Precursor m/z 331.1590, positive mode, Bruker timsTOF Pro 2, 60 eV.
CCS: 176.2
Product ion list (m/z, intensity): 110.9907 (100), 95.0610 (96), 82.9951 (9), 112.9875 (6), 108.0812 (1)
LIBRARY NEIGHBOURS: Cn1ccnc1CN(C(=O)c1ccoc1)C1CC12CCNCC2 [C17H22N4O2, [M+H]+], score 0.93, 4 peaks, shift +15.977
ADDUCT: [M+H]+
CANDIDATE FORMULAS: C17H22N4OS (+0.9 ppm), C13H22N4O6 (-6.7 ppm), C9H21ClF2N8O (+6.8 ppm), C8H21F2N8O2P (+7.3 ppm), C17H19FN4O2 (+7.6 ppm); 45 CHNOPSFCl formulas within 10 ppm
FORMULA: C17H22N4OS
PRECURSOR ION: C17H23N4OS+
FRAGMENTS: 110.9907 C5H3OS+, 95.0610 C5H7N2+, 82.9951 C4H3S+
SMILES: Cn1ccnc1CN(C(=O)c1cccs1)C1CC12CCNCC2
